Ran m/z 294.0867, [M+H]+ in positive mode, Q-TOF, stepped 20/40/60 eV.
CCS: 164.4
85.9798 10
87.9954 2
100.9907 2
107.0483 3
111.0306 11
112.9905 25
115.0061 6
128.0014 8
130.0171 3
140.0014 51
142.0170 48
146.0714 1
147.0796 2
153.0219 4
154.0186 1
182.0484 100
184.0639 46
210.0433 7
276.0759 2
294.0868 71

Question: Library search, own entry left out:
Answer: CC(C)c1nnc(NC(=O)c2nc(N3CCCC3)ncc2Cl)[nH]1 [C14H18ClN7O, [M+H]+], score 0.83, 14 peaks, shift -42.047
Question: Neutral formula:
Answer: C11H12ClN7O
Question: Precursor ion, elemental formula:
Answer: C11H13ClN7O+
Question: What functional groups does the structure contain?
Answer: amide; pyrrolidine; pyrimidine; aryl chloride
Question: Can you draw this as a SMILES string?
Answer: O=C(Nc1nnc[nH]1)c1nc(N2CCCC2)ncc1Cl
